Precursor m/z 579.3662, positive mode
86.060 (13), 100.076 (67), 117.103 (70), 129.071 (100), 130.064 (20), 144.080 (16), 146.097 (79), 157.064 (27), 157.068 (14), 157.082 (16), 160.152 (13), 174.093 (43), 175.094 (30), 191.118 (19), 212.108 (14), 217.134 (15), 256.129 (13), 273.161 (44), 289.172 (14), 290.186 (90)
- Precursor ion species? [2M+H]+
- Neutral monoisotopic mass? 289.1790
- Assigned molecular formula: C16H23N3O2
- Which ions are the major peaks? 273.161 C16H21N2O2+, 212.108 C14H14NO+, 174.093 C11H12NO+, 157.064 C11H9O+, 146.097 C10H12N+, 129.071 C10H9+, 117.103 C5H13N2O+, 100.076 C5H10NO+
- What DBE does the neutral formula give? 7
- Which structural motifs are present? amide, primary amine, secondary amine, benzene ring, morpholine
- Suggested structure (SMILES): NCC1CN(C(=O)Cc2cccc3c2CCNC3)CCO1
- Which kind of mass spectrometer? Bruker timsTOF Pro 2
- Energy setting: 60 eV
- CCS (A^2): 245.8
